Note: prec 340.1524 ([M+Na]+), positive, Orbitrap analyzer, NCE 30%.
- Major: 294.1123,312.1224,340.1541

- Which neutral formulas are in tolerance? C9H25FN5O4P (+1.1 ppm), C18H23NO4 (+1.5 ppm), C8H21F2N7O4 (+2.7 ppm), C13H24ClN5O2 (+4.2 ppm), C8H24FN7O3S (-4.3 ppm); 14 CHNOPSFCl formulas within 5 ppm
- what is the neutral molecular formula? C18H23NO4
- SMILES: CCCCCCn1c(=O)c(C(=O)OCC)c(O)c2ccccc21
